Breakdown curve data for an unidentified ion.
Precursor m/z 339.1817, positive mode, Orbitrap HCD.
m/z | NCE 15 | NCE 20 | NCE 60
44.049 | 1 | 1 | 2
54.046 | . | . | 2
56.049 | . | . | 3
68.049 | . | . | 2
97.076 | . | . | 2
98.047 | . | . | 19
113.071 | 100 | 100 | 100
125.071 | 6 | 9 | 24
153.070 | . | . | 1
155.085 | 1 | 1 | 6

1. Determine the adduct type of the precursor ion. [M+H]+
2. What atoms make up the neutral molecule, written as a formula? C19H22N4O2
3. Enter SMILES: COc1nn(C)cc1CNC(=O)NC(C)c1cccc2ccccc12
